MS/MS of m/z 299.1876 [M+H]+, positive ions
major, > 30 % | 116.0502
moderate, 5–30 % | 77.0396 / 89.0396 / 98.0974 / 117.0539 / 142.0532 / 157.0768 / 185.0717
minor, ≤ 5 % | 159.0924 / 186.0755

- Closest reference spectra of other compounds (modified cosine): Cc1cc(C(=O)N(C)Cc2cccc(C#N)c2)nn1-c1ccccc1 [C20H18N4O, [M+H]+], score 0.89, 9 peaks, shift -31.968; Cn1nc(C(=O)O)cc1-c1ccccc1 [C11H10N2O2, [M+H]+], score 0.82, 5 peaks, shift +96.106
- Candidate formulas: C14H23FN4O2 (-0.6 ppm), C9H24ClFN8 (+2.3 ppm), C17H22N4O (+3.2 ppm), C11H24F2N4O3 (-4.4 ppm); 16 CHNOPSFCl formulas within 10 ppm
- Predicted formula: C17H22N4O
- Notable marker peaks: 77.0396 = phenyl
- Name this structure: 1-methyl-3-phenyl-N-[(piperidin-4-yl)methyl]-1H-pyrazole-5-carboxamide
- Annotation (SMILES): O=C(NCC1CCNCC1)c1cc(-c2ccccc2)nn1C
- Instrument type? Bruker timsTOF Pro 2
- Collision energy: 60 eV
- Collision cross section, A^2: 183.3
